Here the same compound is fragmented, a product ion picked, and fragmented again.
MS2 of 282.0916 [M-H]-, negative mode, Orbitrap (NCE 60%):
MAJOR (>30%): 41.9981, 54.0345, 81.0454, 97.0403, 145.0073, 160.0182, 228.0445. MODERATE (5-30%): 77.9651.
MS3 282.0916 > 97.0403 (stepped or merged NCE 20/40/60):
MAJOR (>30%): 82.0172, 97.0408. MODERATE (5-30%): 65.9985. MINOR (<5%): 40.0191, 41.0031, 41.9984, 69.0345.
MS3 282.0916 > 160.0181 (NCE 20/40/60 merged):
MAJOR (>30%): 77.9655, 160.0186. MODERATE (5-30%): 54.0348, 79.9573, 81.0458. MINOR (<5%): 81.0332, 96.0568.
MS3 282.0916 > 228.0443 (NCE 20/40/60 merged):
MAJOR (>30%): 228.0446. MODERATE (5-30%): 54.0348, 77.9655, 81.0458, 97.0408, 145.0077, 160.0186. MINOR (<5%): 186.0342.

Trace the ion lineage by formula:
C12H16N3O3S- -(C8H10O)-> C4H6N3O2S-
C12H16N3O3S- -(C4H6)-> C8H10N3O3S-
1. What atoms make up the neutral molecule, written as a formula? C12H17N3O3S
2. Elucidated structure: CC1CC=CCC1C(=O)NS(=O)(=O)c1ccnn1C
